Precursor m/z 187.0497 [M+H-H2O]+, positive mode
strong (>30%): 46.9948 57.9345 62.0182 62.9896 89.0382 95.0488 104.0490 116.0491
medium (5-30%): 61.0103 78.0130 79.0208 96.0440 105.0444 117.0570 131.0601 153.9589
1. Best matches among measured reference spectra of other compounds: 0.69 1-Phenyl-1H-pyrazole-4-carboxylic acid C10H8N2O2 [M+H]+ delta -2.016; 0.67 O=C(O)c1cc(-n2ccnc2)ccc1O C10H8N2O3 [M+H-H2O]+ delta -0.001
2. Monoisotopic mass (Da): 204.0535
3. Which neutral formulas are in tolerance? C7H12ClF3O (+0.5 ppm), C5H9ClN6O (+1.7 ppm), C10H8N2O3 (-2.5 ppm), C5H8F4N2O2 (+3.9 ppm); 6 CHNOPSFCl formulas within 5 ppm
4. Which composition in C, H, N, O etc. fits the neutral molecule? C10H8N2O3
5. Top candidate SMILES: O=C(O)c1cccc(-n2cc[nH]c2=O)c1
6. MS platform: Orbitrap ID-X
7. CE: NCE 60%
